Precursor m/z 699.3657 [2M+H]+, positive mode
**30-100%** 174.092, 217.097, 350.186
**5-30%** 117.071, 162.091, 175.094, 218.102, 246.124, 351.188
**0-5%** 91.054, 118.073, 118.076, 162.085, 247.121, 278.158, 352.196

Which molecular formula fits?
C21H23N3O2
Number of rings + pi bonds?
12
Proposed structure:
C1CCN(c2ccc(CNC(=O)N3CCC3c3ccccc3)cc2)C1=O
Which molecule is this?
N-{[4-(2-oxopyrrolidin-1-yl)phenyl]methyl}-2-phenylazetidine-1-carboxamide
Which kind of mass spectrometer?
Bruker timsTOF Pro 2
Which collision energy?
20/40/60 eV combined
Collision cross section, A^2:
262.5
